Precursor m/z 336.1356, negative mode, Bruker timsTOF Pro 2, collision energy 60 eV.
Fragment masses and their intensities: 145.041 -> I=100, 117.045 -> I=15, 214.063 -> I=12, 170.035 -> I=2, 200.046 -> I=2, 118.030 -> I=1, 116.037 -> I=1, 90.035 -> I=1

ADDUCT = [M-H]-
FORMULA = C19H19N3O3
GROUPS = amide, alcohol, benzene ring
SMILES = Cc1cccc(CC(CO)NC(=O)c2n[nH]c3ccccc3c2=O)c1
